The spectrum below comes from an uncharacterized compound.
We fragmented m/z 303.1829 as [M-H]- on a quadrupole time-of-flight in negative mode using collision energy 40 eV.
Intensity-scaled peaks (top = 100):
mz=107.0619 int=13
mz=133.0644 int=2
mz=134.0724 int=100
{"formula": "C16H24N4O2", "smiles": "CC1(C)CC(NC(=O)Nc2cnc(C3CC3)nc2)C(C)(C)O1"}
